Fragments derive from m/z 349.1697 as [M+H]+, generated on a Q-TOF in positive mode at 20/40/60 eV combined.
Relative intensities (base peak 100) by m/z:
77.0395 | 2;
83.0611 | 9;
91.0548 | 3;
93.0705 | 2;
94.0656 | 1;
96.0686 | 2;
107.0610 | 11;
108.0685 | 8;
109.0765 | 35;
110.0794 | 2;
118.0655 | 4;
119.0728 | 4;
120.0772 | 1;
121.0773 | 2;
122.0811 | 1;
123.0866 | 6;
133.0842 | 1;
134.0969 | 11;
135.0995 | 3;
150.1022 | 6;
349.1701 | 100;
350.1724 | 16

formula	C17H24N4O2S
smiles	Cc1ccc(S(=O)(=O)N2CCC(c3nccn3C)C2)cc1N(C)C
